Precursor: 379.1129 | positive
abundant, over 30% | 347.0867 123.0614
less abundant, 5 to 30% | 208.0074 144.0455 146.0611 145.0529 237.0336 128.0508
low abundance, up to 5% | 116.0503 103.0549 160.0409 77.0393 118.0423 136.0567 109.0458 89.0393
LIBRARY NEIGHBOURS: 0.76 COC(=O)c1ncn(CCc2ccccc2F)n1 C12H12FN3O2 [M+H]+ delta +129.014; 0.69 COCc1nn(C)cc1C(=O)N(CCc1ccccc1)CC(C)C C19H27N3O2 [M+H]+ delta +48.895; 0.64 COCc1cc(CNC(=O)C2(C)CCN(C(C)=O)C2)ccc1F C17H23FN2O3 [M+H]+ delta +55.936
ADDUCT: [M+H]+
NEUTRAL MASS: 378.1050
CANDIDATE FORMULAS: C18H19FN2O4S (+1.8 ppm), C14H26F3O2PS2 (-2.0 ppm), C10H23FN4O6S2 (+3.5 ppm), C15H18ClF3N4O2 (-3.7 ppm), C13H14N8O6 (+5.3 ppm); 153 CHNOPSFCl formulas within 10 ppm
FORMULA: C18H19FN2O4S
PRECURSOR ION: C18H20FN2O4S+
FRAGMENTS: 347.0867 C17H16FN2O3S+, 123.0614 C8H8F+
NEUTRAL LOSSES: CH4O (methanol) to 347.0867
SMILES: COCc1cc(CNS(=O)(=O)c2ccc3c(c2)C(=O)NCC3)ccc1F
INSTRUMENT: Bruker timsTOF Pro 2
COLLISION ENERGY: stepped 20/40/60 eV
CCS: 174.3
